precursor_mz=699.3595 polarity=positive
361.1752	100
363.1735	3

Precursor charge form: [2M+Na]+. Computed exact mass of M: 338.1855. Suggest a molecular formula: C18H22N6O. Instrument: Bruker timsTOF Pro 2. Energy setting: 60 eV. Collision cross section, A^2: 264.6.
